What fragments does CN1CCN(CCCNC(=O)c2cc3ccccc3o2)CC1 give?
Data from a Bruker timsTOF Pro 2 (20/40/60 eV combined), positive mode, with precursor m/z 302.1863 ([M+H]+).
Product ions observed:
>30%: 145.0298 / 302.1878 / 202.0869. 5-30%: 89.0390. <5%: 174.0562.
